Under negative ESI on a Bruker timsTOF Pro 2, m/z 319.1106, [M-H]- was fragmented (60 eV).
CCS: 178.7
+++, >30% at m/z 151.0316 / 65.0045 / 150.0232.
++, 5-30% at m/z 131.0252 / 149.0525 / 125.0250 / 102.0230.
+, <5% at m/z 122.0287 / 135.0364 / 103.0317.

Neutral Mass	320.1172
Candidate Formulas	C16H17FN2O4 (+2.0 ppm), C12H16N8OS (+3.4 ppm), C15H22ClFO4 (-3.7 ppm), C8H22ClFN6O2S (-5.9 ppm); 57 CHNOPSFCl formulas within 10 ppm
Formula	C16H17FN2O4
Precursor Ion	C16H16FN2O4-
Fragments	151.0316 C7H4FN2O-, 150.0232 C7H3FN2O-, 149.0525 C8H6FN2-, 131.0252 C7H3N2O-
Smiles	COC(=O)c1coc(C(=O)Nc2ccc(F)cc2NC(C)C)c1
